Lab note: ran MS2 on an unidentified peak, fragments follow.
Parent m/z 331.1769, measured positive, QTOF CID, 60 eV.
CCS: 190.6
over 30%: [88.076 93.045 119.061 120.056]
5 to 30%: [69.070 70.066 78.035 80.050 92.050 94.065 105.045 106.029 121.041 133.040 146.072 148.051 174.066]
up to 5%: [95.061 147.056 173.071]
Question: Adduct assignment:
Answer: [M+H]+
Question: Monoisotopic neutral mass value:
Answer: 330.1692
Question: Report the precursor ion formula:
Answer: C17H23N4O3+
Question: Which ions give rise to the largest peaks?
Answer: 120.056 C6H6N3+; 119.061 C7H7N2+; 88.076 C4H10NO+
Question: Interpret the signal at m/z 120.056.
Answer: C6H6N3+
Question: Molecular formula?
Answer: C17H22N4O3
Question: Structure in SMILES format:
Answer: CC(c1nc(-c2cc(CN3CCOCC3)c[nH]c2=O)no1)C1CC1
Question: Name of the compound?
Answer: 3-[5-(1-cyclopropylethyl)-1,2,4-oxadiazol-3-yl]-5-[(morpholin-4-yl)methyl]-1,2-dihydropyridin-2-one
